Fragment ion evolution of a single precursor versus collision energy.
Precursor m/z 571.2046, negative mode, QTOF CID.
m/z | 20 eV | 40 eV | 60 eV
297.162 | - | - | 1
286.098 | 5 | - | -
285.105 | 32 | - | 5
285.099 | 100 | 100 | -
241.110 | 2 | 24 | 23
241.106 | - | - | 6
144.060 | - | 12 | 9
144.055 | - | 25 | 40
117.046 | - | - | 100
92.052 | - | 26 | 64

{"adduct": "[2M-H]-", "formula": "C14H14N4O3", "smiles": "O=C(O)C1CCN(C(=O)c2cnn(-c3ccccc3)n2)C1"}
